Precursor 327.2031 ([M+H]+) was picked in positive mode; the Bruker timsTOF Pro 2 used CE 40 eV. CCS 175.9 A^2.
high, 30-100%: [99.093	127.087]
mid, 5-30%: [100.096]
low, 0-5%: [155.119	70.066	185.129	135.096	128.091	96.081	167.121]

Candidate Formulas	C15H26N4O4 (+1.3 ppm), C13H31N2O5P (-3.8 ppm), C13H25F3N4O2 (+8.8 ppm); 25 CHNOPSFCl formulas within 10 ppm
Formula	C15H26N4O4
Smiles	CNC(=O)CC1(O)CCCN(C(=O)CN2CCN(C)C(=O)C2)C1
